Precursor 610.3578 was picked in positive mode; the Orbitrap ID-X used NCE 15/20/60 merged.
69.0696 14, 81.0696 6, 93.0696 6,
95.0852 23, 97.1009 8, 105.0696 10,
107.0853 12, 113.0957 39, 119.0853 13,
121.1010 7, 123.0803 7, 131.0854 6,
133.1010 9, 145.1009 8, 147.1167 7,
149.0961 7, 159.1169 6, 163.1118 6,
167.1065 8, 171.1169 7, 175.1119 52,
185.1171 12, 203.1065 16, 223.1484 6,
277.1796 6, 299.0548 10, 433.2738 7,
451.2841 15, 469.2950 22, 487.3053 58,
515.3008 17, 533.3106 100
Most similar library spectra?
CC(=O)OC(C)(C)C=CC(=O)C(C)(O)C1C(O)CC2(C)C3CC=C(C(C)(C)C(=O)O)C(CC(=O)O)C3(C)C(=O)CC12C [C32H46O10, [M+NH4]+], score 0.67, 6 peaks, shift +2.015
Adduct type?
[M+NH4]+
From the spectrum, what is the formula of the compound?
C32H48O10
Elemental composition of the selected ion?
C32H52NO10+
Can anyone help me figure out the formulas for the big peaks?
533.3106 C30H45O8+; 487.3053 C29H43O6+; 175.1119 C12H15O+; 113.0957 C7H13O+; 95.0852 C7H11+
Biosynthesis-based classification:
Terpenoids / Triterpenoids / Cucurbitane triterpenoids
Structure, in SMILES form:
CC(C)(CCC(=O)C(C)(O)C1C(O)CC2(C)C3CC=C(C(C)(C)C(=O)O)C(CC(=O)O)C3(C)C(=O)CC12C)OC(C)=O
What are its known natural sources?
Trichosanthes cucumeroides
